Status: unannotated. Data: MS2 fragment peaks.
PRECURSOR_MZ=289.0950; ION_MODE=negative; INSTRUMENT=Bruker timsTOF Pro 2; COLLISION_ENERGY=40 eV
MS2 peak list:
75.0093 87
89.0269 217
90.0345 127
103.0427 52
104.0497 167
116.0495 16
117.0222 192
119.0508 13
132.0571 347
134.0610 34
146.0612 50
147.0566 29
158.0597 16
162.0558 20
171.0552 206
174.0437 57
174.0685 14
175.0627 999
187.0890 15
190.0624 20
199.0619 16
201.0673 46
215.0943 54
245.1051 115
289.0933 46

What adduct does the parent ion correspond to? [M-H]-
Molecular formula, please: C13H14N4O4
Proposed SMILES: Cn1nnc2cc(C(=O)NC3CCOC3C(=O)O)ccc21
